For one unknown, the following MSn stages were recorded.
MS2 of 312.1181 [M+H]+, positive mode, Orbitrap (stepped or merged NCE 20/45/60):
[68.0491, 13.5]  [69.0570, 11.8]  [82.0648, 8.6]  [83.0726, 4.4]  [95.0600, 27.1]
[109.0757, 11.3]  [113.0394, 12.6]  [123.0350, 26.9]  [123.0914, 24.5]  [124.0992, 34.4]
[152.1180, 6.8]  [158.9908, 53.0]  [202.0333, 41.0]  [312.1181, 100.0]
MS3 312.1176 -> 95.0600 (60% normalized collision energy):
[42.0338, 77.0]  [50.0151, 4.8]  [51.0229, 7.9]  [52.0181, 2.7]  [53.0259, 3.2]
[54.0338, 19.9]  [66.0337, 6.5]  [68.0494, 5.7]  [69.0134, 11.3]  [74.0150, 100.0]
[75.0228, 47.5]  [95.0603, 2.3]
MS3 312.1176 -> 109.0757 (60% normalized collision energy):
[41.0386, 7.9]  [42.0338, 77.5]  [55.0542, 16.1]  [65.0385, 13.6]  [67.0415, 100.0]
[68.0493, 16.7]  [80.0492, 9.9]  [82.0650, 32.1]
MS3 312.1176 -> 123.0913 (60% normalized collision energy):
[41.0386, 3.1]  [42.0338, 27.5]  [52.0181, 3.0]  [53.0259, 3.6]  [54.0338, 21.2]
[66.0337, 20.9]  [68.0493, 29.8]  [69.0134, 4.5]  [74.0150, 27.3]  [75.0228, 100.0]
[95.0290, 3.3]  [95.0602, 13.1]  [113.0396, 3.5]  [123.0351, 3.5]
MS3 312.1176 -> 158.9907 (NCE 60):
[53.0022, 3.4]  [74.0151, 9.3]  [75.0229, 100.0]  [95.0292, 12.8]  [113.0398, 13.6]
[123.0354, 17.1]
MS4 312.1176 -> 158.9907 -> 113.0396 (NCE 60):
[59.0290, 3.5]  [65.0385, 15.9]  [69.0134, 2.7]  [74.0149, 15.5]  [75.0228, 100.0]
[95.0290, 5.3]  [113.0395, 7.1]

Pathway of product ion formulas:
C14H19FN3O2S+ -(C9H12FNO2S)-> C5H7N2+
C14H19FN3O2S+ -(C8H10FNO2S)-> C6H9N2+
C14H19FN3O2S+ -(C7H8FNO2S)-> C7H11N2+
C14H19FN3O2S+ -(C8H15N3)-> C6H4FO2S+
{"formula": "C14H18FN3O2S", "smiles": "CCn1cc(CN(C)S(=O)(=O)c2ccc(F)cc2)c(C)n1", "name": "N-[(1-ethyl-3-methyl-1H-pyrazol-4-yl)methyl]-4-fluoro-N-methylbenzenesulfonamide"}
